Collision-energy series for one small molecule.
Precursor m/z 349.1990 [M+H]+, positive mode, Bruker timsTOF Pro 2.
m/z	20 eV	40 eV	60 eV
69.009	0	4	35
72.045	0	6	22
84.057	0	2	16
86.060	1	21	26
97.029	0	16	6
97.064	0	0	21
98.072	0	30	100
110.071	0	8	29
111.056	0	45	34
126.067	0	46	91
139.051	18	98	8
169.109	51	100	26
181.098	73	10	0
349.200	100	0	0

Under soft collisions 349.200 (C16H25N6O3+) leads; under hard collisions 98.072 (C4H8N3+) leads.
Q: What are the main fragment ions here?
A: 181.098 C9H13N2O2+; 169.109 C7H13N4O+; 139.051 C6H7N2O2+; 126.067 C5H8N3O+; 111.056 C5H7N2O+; 110.071 C5H8N3+; 98.072 C4H8N3+; 97.064 C6H9O+
Q: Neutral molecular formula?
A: C16H24N6O3
Q: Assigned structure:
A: Cc1n[nH]c(C2CN(C(=O)CCCc3nc(C(C)C)no3)CCO2)n1
